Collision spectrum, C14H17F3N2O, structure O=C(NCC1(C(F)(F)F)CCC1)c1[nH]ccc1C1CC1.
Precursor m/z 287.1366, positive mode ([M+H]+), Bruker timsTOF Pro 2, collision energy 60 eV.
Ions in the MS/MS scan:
77.039 <100> 106.066 <66> 79.055 <66> 97.046 <30> 80.050 <26> [C5H6N+] 93.058 <17> [C6H7N+] 95.030 <12> [C6H4F+] 78.034 <11> [C5H4N+] 106.030 <7> [C6H4NO+] 105.058 <6> [C7H7N+] 117.048 <5> 92.050 <5> [C6H6N+] 108.045 <5> [C6H6NO+] 105.045 <3> [C6H5N2+] 108.081 <3> [C7H10N+] 104.050 <3> [C7H6N+] 91.054 <3> [C7H7+] 135.055 <2> [C7H7N2O+] 134.061 <2> [C8H8NO+] 91.042 <2> [C6H5N+]
